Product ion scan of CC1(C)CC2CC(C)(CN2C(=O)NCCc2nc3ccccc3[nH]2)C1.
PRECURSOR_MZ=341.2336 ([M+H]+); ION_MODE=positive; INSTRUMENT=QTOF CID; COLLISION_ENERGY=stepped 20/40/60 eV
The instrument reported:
81.0701 5
92.0498 6
95.0859 6
123.1172 2
132.0689 19
137.1332 5
145.0769 64
154.1599 49
180.1390 3
188.0828 100
197.1652 2
341.2343 54
CCS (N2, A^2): 186.2
